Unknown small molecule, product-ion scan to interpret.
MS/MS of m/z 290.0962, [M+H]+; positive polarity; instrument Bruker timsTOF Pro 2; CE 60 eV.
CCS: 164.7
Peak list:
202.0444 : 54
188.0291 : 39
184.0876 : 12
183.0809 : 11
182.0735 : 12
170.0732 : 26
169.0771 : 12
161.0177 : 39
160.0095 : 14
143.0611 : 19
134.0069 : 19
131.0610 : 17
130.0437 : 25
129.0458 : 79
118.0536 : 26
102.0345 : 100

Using [M+H]+, the arithmetic 290.0962 - 1.0073 gives 289.0889 Da for M.
Neutral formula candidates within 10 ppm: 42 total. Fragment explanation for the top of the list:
C14H15N3O2S +1.5 ppm, 100%
C12H17FNO4P +3.5 ppm, 89%
C12H20NO3PS -4.2 ppm, 85%
C11H13F2N3O4 +5.2 ppm, 88%
C14H12FN3O3 +9.2 ppm, 86%
Fragment-based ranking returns C14H15N3O2S; error = +1.5 ppm, RDBE = 9.
How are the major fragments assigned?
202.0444 C10H8N3S+, loss of C4H8O2
188.0291 C9H6N3S+, loss of C5H10O2
161.0177 C8H5N2S+, loss of C6H11NO2
131.0610 C8H7N2+, loss of C6H9NO2S
129.0458 C8H5N2+, loss of C6H11NO2S
Matched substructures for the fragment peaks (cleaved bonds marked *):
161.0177 *Sc1nc2ccccc2nc1*
131.0610 *c1nc2ccccc2nc1*
129.0458 *c1nc2ccccc2nc1*
Structure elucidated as c12ccccc1nc(N1CCCC1)c(SCC(=O)O)n2; its formula is C14H15N3O2S.
